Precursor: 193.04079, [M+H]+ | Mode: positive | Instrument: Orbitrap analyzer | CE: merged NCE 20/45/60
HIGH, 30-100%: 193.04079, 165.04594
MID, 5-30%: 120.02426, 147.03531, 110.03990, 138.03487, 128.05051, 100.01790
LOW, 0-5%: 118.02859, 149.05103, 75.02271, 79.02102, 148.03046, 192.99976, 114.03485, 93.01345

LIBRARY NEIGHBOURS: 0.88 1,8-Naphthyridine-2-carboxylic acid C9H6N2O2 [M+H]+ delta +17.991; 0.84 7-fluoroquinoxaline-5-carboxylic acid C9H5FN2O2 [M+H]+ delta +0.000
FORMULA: C9H5FN2O2
PRECURSOR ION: C9H6FN2O2+
FRAGMENTS: 165.04594 C8H6FN2O+, 147.03531 C8H4FN2+
SMILES: O=C(O)c1ccnc2cc(F)cnc12
